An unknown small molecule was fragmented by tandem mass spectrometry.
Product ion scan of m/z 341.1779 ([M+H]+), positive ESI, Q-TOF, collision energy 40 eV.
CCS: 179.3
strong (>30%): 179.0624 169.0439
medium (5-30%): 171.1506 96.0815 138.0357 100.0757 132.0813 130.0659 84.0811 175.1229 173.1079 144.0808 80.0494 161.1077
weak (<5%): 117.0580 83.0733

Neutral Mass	340.1699
Precursor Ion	C19H22FN4O+
Fragments	179.0624 C9H8FN2O+, 138.0357 C7H5FNO+, 96.0815 C6H10N+
Formula	C19H21FN4O
Rdbe	11
Groups	tertiary amine, aniline nitrogen, benzene ring, pyridine, pyrrolidine, aryl fluoride
Smiles	CN(CC1CCN(C)C1c1cccnc1)c1nc2cc(F)ccc2o1
Name	5-fluoro-N-methyl-N-{[(2R,3S)-1-methyl-2-(pyridin-3-yl)pyrrolidin-3-yl]methyl}-1,3-benzoxazol-2-amine
